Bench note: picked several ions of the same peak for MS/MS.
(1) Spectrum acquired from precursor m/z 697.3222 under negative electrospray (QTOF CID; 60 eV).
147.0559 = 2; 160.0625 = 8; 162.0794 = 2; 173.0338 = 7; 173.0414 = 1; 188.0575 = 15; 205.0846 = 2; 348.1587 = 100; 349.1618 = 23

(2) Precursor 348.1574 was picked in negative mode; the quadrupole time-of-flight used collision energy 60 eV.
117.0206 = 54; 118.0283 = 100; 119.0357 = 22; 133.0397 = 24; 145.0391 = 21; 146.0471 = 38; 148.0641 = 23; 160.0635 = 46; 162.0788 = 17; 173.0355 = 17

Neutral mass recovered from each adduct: 349.1647 from 697.3222 as [2M-H]-, 349.1647 from 348.1574 as [M-H]-.
formula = C18H19N7O
fragments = from the [2M-H]- precursor, 348.1587 C18H18N7O-, 188.0575 C8H6N5O-, 160.0625 C7H6N5-
smiles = CN(CC(=O)NCCc1c[nH]c2ccccc12)c1ncnc2nc[nH]c12
